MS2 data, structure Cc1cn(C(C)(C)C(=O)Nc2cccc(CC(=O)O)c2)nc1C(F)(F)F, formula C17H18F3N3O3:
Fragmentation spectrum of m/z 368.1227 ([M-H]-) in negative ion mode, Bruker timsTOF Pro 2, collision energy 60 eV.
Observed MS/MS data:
89.0146:0.036
109.0209:0.399 [C5H2FN2-]
129.0269:0.736 [C5H3F2N2-]
149.0332:1.000 [C5H4F3N2-]
Ion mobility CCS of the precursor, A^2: 189.3
